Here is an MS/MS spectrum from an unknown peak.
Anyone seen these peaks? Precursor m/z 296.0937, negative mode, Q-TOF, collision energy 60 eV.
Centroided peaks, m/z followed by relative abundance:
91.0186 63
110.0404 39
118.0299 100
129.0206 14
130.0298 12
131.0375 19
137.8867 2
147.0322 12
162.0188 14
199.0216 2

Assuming [M-H]-, what neutral mass results? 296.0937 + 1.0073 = 297.1010 Da.
Mass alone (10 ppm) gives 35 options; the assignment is C14H16FNO5, error -0.9 ppm, RDBE 7.
Main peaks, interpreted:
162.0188 C8H4NO3-, loss of C6H11FO2
147.0322 C8H5NO2-, loss of C6H10FO3
131.0375 C8H5NO-, loss of C6H10FO4
130.0298 C8H4NO-, loss of C6H11FO4
118.0299 C7H4NO-, loss of C7H11FO4
110.0404 C6H5FN-, loss of C8H10O5
91.0186 C6H3O-, loss of C8H12FNO4
Which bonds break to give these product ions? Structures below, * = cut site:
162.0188 *C(=O)Nc1ccc(C(=O)O)cc1*
110.0404 *Nc1ccc(*)cc1F
Confirmed: O=C(COC1CCOCC1)Nc1ccc(C(=O)O)cc1F (C14H16FNO5).
